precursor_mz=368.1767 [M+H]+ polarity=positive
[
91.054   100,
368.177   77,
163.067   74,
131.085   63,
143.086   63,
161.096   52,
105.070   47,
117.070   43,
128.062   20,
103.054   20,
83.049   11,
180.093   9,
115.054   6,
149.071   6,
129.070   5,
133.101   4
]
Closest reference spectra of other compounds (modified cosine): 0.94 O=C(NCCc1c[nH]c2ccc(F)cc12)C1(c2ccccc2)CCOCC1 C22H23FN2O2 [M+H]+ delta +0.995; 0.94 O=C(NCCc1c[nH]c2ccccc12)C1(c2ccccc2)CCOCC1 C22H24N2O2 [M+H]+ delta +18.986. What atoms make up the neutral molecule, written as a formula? C21H22FN3O2. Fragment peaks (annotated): 163.067 C9H8FN2+; 161.096 C11H13O+; 143.086 C11H11+; 131.085 C10H11+; 91.054 C7H7+. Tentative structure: Cn1c(CNC(=O)C2(c3ccccc3)CCOCC2)nc2cc(F)ccc21. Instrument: Orbitrap ID-X. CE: stepped or merged NCE 20/45/60.
